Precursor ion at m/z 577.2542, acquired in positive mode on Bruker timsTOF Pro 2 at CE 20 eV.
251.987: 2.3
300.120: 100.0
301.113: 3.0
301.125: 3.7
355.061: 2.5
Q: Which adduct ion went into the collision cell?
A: [2M+Na]+
Q: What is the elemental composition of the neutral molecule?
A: C15H19NO4
